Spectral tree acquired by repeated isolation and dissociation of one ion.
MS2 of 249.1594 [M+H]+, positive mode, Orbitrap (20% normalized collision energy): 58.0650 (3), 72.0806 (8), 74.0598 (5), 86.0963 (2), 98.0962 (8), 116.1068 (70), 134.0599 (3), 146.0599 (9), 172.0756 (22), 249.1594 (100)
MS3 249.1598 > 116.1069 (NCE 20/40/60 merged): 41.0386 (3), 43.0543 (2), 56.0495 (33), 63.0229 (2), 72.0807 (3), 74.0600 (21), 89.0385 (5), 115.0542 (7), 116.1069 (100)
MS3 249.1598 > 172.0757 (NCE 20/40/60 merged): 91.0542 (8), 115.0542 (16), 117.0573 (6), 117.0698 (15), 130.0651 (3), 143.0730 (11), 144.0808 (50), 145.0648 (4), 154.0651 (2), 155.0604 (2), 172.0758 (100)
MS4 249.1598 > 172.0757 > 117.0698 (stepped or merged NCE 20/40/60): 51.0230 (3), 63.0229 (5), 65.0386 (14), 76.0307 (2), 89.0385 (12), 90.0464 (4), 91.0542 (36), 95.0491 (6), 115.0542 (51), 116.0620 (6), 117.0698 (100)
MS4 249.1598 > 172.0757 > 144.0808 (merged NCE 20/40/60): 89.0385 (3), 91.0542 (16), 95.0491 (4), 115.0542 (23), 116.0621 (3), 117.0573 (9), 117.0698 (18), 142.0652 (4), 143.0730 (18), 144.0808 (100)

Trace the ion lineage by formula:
C14H21N2O2+ -(C8H7NO)-> C6H14NO+
C14H21N2O2+ -(C3H11NO)-> C11H10NO+ -(C2HNO)-> C9H9+
C14H21N2O2+ -(C3H11NO)-> C11H10NO+ -(CO)-> C10H10N+
Formula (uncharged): C14H20N2O2
Superclass/class: Indoles
Which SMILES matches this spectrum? CC(C)NCC(O)COc1cccc2[nH]ccc12
Record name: pindolol
